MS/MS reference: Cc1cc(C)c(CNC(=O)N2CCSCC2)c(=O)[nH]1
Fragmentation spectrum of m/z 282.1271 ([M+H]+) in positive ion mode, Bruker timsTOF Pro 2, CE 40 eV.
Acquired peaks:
-----
93.0573|4 C6H7N+
104.0532|5 C4H10NS+
108.0807|11 C7H10N+
136.0759|100 C8H10NO+
-----
